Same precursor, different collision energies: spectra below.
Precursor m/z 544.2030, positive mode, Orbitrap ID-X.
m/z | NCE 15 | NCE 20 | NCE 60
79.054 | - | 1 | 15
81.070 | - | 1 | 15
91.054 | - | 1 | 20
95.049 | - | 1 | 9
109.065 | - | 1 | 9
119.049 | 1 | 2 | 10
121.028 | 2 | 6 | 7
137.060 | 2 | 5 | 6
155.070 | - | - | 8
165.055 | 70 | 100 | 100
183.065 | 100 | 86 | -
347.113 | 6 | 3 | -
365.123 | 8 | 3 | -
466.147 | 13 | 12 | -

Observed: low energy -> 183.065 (C9H11O4+) base peak; high energy -> 165.055 (C9H9O3+) base peak.
How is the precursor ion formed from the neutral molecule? [M+NH4]+. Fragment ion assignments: 466.147 C22H26O11+; 183.065 C9H11O4+; 165.055 C9H9O3+; 119.049 C8H7O+; 91.054 C7H7+; 81.070 C6H9+; 79.054 C6H7+. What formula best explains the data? C24H30O13. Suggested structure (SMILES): COc1ccc(C(=O)OC2C3C=COC(OC4OC(CO)C(O)C(O)C4O)C3C3(CO)OC23)cc1OC. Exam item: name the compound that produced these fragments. 6-O-Veratroylcatalpol. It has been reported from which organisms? Veronica persica, Veronica kellereri, Veronica cymbalaria, Catalpa ovata, among others.
